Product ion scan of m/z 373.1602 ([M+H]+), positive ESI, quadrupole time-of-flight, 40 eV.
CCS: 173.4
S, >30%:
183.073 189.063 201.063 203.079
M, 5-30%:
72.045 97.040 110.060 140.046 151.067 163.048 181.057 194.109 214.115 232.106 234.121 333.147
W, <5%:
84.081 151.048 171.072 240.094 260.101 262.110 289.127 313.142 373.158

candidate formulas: C17H31ClF2S2 (+1.5 ppm), C15H19F3N6O2 (+2.1 ppm), C28H20O (+4.1 ppm), C15H27F2O6P (+4.3 ppm), C14H27Cl2FN4O2 (+9.2 ppm); 96 CHNOPSFCl formulas within 10 ppm
formula: C15H19F3N6O2
fragments: 333.147 C15H18FN6O2+, 234.121 C10H15F3N3+, 203.079 C9H10F3N2+, 201.063 C9H8F3N2+, 189.063 C8H8F3N2+, 183.073 C9H9F2N2+, 163.048 C6H6F3N2+, 110.060 C6H8NO+
rdbe: 8
smiles: Cc1nc(CNC(=O)N(C)CC2CCc3nc(C(F)(F)F)cn3C2)no1
